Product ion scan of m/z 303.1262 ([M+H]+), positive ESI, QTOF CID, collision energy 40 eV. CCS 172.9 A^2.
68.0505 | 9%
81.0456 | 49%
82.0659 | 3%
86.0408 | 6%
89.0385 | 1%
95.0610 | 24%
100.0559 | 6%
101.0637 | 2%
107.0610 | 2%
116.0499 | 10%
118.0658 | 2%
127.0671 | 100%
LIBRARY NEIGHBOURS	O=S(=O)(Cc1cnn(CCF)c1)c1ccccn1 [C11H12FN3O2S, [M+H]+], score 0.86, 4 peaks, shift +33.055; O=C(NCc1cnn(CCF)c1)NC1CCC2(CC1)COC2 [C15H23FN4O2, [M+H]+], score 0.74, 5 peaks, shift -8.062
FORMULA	C15H15FN4O2
PRECURSOR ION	C15H16FN4O2+
SMILES	c1(C)ccccc1-c1noc(=O)n1Cc1cnn(CCF)c1
NAME	4-{[1-(2-fluoroethyl)-1H-pyrazol-4-yl]methyl}-3-(2-methylphenyl)-4,5-dihydro-1,2,4-oxadiazol-5-one
